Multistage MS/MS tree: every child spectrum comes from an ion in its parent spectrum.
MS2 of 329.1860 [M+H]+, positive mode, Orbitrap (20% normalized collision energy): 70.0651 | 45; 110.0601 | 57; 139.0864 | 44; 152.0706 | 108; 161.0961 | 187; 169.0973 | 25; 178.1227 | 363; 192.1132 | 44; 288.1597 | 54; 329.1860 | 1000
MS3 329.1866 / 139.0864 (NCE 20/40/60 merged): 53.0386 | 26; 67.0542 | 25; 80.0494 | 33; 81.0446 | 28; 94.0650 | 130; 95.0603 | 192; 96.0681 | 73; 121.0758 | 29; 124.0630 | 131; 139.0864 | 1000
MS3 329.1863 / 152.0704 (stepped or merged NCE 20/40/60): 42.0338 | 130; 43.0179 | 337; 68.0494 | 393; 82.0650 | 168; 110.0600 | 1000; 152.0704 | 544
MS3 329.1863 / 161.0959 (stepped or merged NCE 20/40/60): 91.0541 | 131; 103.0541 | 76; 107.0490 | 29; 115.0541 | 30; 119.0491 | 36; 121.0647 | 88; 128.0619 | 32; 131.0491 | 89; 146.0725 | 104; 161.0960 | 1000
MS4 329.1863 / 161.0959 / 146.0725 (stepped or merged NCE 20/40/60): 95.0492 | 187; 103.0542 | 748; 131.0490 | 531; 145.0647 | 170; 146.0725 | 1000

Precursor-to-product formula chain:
C19H25N2O3+, minus C12H14O2 gives C7H11N2O+
C19H25N2O3+, minus C11H15NO gives C8H10NO2+
C19H25N2O3+, minus C8H12N2O2 gives C11H13O+, minus CH3 gives C10H10O+
Neutral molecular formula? C19H24N2O3. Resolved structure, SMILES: COc1ccc(C2CCN(C(=O)CCc3c(C)noc3C)C2)cc1.
